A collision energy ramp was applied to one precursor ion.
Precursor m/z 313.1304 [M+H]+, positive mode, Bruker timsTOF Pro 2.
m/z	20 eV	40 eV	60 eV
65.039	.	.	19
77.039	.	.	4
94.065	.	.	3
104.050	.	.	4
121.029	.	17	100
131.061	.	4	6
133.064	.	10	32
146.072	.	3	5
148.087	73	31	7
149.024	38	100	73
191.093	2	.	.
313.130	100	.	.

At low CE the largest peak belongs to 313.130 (C16H17N4O3+); by high CE, 121.029 (C7H5O2+) is largest.
{"fragments": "149.024 C8H5O3+, 148.087 C8H10N3+, 121.029 C7H5O2+, 65.039 C5H5+", "formula": "C16H16N4O3", "smiles": "c1(C2CCCN2C(=O)c2ccc3c(c2)OCO3)ccc(N)nn1"}
